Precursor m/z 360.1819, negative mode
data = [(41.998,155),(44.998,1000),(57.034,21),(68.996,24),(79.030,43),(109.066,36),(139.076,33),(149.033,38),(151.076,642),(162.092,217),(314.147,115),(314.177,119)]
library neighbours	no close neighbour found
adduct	[M+HCOO]-
formula	C19H25NO3
diagnostic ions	41.998 = cyanate
smiles	CCC(C(=O)NCCC(O)c1cc(C)oc1C)c1ccccc1
instrument	Orbitrap ID-X
collision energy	NCE 15/20/60 merged
